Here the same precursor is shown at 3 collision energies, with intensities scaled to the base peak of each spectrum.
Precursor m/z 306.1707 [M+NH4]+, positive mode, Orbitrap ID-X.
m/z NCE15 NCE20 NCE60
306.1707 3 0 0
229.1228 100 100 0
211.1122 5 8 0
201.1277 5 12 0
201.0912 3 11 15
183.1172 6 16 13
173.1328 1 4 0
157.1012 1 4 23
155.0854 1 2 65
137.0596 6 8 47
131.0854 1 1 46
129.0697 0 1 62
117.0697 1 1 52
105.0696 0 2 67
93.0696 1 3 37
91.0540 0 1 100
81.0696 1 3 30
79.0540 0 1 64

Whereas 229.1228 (C15H17O2+) is the most intense fragment under gentle conditions, 91.0540 (C7H7+) prevails under harsh ones.
1. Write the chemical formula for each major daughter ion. 229.1228 C15H17O2+, 201.1277 C14H17O+, 201.0912 C13H13O2+, 183.1172 C14H15+, 157.1012 C12H13+, 155.0854 C12H11+, 137.0596 C8H9O2+, 131.0854 C10H11+
2. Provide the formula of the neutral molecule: C17H20O4
3. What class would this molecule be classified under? Terpene lactones
4. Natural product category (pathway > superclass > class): Terpenoids / Sesquiterpenoids / Guaiane sesquiterpenoids
5. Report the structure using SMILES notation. C=C1C(=O)OC2C1CCC(=C)C1CC(OC(C)=O)C(=C)C12
6. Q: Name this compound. Zaluzanin D
7. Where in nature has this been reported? Zaluzania triloba, Zaluzania angusta
